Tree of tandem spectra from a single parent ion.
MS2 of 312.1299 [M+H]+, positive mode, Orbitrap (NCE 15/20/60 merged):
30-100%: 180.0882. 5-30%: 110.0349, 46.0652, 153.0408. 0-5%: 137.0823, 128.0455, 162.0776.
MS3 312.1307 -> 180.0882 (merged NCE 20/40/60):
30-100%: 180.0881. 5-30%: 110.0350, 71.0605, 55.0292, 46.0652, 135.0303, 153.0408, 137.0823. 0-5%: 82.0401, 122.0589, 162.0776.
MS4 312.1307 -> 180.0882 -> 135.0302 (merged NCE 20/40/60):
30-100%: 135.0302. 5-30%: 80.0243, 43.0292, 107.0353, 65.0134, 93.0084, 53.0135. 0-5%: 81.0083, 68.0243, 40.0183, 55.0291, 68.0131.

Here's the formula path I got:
C12H18N5O5+ -(C5H8O4)-> C7H10N5O+ -(C2H7N)-> C5H3N4O+
- Which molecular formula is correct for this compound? C12H17N5O5
- What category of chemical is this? Purine nucleosides
- Which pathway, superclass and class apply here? Carbohydrates / Nucleosides / Purine nucleos(t)ides
- Structure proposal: CN(C)c1nc(=O)c2ncn(C3OC(CO)C(O)C3O)c2[nH]1
- What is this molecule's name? N,N-Dimethylguanosine
- Has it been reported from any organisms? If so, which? Lactobacillus acidophilus
